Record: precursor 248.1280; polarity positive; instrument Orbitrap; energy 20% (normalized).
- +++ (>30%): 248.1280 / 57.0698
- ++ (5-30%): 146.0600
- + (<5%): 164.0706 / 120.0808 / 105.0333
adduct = [M+H]+
formula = C14H17NO3
fragments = 164.0706 C9H10NO2+, 146.0600 C9H8NO+, 57.0698 C4H9+
smiles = CC(C)(C)C(=O)N1CCc2cc(C(=O)O)ccc21
name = 1-(2,2-dimethylpropanoyl)-2,3-dihydro-1H-indole-5-carboxylic acid
